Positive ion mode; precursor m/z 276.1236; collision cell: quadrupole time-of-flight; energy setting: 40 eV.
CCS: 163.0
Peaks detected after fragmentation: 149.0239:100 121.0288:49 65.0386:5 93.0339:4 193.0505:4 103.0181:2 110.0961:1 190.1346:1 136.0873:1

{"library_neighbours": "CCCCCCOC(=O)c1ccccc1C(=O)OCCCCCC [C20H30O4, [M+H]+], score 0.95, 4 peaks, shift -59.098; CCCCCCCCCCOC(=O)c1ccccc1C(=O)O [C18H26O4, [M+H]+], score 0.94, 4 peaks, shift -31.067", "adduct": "[M+H]+", "neutral_mass": "275.1158", "formula": "C15H17NO4", "precursor_ion": "C15H18NO4+", "fragments": "193.0505 C10H9O4+; 149.0239 C8H5O3+; 121.0288 C7H5O2+; 93.0339 C6H5O+; 65.0386 C5H5+", "smiles": "O=C(O)c1cccc(C(=O)N2CCOC3CCCC32)c1"}
